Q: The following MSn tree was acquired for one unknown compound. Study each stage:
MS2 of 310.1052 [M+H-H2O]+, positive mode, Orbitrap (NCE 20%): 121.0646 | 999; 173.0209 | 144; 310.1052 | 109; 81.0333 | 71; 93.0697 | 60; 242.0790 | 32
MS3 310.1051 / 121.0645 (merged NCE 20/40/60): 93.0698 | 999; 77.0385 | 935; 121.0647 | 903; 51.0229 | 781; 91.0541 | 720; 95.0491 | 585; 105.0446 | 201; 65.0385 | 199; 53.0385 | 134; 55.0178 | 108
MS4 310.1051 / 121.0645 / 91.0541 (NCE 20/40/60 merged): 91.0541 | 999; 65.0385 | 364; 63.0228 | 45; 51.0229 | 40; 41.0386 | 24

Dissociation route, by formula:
C16H15F3NO2+, minus C8H6F3NO gives C8H9O+, minus CH2O gives C7H7+
FORMULA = C16H16F3NO3
SMILES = c1cccc(C(=O)NCC(C)(O)Cc2ccco2)c1C(F)(F)F
